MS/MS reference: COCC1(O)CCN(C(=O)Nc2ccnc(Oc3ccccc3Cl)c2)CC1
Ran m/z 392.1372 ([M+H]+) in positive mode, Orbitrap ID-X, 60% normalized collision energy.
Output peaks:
67.0538; 3
79.0539; 3
82.0285; 4
96.0805; 26
115.0538; 2
119.0240; 4
137.0343; 40
138.0101; 3
149.0233; 3
149.0417; 6
183.0554; 2
184.0630; 4
211.0502; 50
212.0579; 7
219.0322; 2
222.0316; 2
247.0270; 100
